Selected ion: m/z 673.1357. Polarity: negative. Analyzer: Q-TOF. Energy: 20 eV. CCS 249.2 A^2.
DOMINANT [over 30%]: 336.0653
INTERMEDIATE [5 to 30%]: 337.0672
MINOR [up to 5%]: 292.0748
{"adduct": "[2M-H]-", "formula": "C16H16ClNO5", "smiles": "c1cc(CNC(=O)COc2cc(C)c(Cl)c(C)c2)oc1C(=O)O", "name": "5-{[2-(4-chloro-3,5-dimethylphenoxy)acetamido]methyl}furan-2-carboxylic acid"}
